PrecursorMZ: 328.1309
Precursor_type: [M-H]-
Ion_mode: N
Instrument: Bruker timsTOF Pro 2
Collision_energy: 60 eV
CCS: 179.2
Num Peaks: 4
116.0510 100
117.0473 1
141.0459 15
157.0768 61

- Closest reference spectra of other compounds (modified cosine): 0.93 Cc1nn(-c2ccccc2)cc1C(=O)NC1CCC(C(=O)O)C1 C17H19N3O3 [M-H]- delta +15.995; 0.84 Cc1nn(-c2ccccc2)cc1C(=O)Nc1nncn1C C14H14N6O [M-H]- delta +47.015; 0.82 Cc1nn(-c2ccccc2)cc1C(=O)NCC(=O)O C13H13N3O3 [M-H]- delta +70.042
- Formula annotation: C17H19N3O4
- Major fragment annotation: 157.0768 C10H9N2-; 141.0459 C9H5N2-
- Rings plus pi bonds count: 10
- Proposed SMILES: Cc1nn(-c2ccccc2)cc1C(=O)N1CCOC(CC(=O)O)C1
